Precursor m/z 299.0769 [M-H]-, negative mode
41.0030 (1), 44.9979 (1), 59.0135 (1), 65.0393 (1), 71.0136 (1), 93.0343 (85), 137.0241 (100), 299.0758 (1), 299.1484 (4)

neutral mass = 300.0845
formula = C13H16O8
fragments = 137.0241 C7H5O3-, 93.0343 C6H5O-
groups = carboxylic acid; alcohol; glycoside; benzene ring
smiles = O=C(O)c1ccc(OC2OC(CO)C(O)C(O)C2O)cc1
name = 4-(beta-D-glucosyloxy)benzoic acid
reported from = Pinus densiflora, Picea abies and 6 more
instrument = Orbitrap ID-X
collision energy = merged NCE 15/20/60
